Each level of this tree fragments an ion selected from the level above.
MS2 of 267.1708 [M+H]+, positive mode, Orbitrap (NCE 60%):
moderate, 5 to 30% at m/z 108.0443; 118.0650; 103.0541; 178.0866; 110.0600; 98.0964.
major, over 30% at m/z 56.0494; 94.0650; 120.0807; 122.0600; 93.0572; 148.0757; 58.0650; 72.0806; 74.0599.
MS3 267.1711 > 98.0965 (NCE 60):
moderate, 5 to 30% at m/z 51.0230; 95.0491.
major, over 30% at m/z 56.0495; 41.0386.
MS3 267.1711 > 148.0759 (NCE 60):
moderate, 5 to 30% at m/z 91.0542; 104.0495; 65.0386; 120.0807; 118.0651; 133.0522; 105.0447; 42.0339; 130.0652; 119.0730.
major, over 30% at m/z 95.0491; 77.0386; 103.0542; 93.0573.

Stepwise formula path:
C14H23N2O3+ -(C8H11NO3)-> C6H12N+
C14H23N2O3+ -(C5H13NO2)-> C9H10NO+
1. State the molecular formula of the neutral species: C14H22N2O3
2. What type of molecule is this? Benzene and substituted derivatives / Anilides
3. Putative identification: practolol
4. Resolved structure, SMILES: CC(=O)Nc1ccc(OCC(O)CNC(C)C)cc1
